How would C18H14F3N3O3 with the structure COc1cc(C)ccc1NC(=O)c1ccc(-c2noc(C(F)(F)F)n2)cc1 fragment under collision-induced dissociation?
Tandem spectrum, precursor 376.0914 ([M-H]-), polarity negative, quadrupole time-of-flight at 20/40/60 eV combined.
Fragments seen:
MZ 136.9963 INT 100 [C3F3N2O-], MZ 376.0911 INT 86 [C18H13F3N3O3-], MZ 264.0780 INT 77 [C15H10N3O2-], MZ 132.0328 INT 17, MZ 144.0451 INT 17 [C9H6NO-], MZ 148.0420 INT 12, MZ 247.0734 INT 11, MZ 148.0381 INT 7, MZ 132.0448 INT 7 [C8H6NO-], MZ 142.0414 INT 6 [C8H4N3-], MZ 221.0720 INT 6, MZ 213.0288 INT 4 [C9H4F3N2O-], MZ 116.0386 INT 4
CCS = 189.6
